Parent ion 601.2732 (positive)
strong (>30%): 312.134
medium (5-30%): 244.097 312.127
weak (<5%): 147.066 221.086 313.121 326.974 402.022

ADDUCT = [2M+Na]+
NEUTRAL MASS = 289.1426
FORMULA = C15H19N3O3
SMILES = COc1cc(CCNC(=O)CCn2cccn2)ccc1O
NAME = N-[2-(4-hydroxy-3-methoxyphenyl)ethyl]-3-(1H-pyrazol-1-yl)propanamide
INSTRUMENT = Bruker timsTOF Pro 2
COLLISION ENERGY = 40 eV
CCS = 233.2
